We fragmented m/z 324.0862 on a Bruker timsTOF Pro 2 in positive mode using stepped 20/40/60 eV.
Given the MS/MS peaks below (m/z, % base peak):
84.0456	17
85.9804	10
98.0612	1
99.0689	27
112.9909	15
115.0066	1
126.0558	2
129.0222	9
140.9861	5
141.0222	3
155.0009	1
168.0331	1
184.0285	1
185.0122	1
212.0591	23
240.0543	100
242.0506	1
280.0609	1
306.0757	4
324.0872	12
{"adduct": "[M+H]+", "precursor_ion": "C13H15ClN5O3+", "fragments": "240.0543 C10H11ClN3O2+; 212.0591 C9H11ClN3O+; 84.0456 C4H6NO+", "formula": "C13H14ClN5O3", "groups": "amide, morpholine, pyrimidine, aryl chloride", "smiles": "Cc1noc(C2C(C)OCCN2C(=O)c2ncncc2Cl)n1"}
